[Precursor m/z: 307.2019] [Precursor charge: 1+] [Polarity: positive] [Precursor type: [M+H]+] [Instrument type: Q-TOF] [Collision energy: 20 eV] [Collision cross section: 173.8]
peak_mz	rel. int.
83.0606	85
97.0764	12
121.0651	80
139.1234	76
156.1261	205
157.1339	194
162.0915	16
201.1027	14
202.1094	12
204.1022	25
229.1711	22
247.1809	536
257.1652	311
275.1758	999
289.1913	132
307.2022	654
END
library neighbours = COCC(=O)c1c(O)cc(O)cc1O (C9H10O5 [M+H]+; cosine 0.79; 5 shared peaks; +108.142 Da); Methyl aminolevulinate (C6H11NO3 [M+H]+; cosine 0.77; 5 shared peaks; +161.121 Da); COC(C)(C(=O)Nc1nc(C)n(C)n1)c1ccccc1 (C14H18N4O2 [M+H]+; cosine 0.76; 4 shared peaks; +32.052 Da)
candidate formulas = C17H26N2O3 (+0.9 ppm), C14H27FN2O4 (-2.8 ppm), C10H23FN8O2 (+6.0 ppm), C17H26F4 (-8.0 ppm), C15H25F3N2O (+8.9 ppm); 14 CHNOPSFCl formulas within 10 ppm
formula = C17H26N2O3
fragments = 275.1758 C16H23N2O2+; 257.1652 C16H21N2O+; 247.1809 C15H23N2O+; 157.1339 C8H17N2O+; 156.1261 C8H16N2O+
smiles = COC(C(=O)N1CCN(CC(C)(C)O)CC1)c1ccccc1
